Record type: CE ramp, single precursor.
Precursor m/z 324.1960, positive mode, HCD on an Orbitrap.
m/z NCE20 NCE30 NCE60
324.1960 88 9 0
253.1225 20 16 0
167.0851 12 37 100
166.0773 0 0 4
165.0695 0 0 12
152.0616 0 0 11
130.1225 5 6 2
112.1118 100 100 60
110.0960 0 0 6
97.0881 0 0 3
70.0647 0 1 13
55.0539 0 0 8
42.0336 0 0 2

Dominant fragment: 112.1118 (C7H14N+) at low energy, 167.0851 (C13H11+) at high energy.
Note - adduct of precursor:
[M+H]+
Major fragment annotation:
253.1225 C17H17O2+; 167.0851 C13H11+; 165.0695 C13H9+; 112.1118 C7H14N+; 70.0647 C4H8N+
Neutral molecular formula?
C21H25NO2
Candidate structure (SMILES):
CC(CN1CCCC1)OC(=O)C(c1ccccc1)c1ccccc1
